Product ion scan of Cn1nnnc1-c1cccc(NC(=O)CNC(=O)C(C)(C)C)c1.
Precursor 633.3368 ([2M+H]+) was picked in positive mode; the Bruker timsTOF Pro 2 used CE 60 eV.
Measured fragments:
m/z,Relative intensity,label
85.065,7.4,C5H9O+
114.092,25.0,C6H12NO+
119.060,12.2,C7H7N2+
133.077,34.5,C8H9N2+
142.087,30.4,C7H12NO2+
148.088,5.9,
176.094,100.0,C8H10N5+
190.101,7.0,
233.116,81.3,C10H13N6O+
Collision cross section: 244.1
